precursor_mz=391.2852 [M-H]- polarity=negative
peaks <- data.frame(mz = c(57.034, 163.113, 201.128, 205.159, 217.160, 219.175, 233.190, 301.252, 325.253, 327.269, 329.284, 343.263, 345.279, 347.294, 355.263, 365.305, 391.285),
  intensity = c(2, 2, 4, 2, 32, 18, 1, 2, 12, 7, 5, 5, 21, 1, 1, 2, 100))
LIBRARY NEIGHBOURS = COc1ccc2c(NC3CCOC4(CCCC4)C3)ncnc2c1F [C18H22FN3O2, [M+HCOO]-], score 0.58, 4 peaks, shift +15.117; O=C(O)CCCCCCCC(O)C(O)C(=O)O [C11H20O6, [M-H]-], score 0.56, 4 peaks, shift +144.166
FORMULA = C24H40O4
NEUTRAL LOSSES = CH2O2 (formic acid (or H2O + CO)) to 345.279
SMILES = CC(CCC(=O)O)C1CCC2C3C(O)CC4CCCCC4(C)C3CC(O)C12C
NAME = Isodeoxycholic acid
INSTRUMENT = Orbitrap ID-X, MSn scans merged into one pseudo-MS2
COLLISION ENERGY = merged NCE 20/40/60/75
